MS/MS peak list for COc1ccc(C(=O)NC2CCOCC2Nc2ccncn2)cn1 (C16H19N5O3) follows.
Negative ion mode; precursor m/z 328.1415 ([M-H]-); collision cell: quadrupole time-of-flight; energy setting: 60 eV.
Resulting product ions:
strong (>30%): 94.041 108.046 76.020
medium (5-30%): 93.022 161.034 93.045 146.072
weak (<5%): 120.056
Ion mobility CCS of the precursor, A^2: 181.5
